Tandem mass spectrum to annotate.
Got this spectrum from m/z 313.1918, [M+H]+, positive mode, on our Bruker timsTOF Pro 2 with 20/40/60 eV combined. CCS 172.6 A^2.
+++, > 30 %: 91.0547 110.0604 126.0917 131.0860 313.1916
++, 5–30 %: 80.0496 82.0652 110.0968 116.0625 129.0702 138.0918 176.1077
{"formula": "C19H24N2O2", "smiles": "CCc1noc(CC)c1CNC(=O)C1CCc2ccccc2C1"}
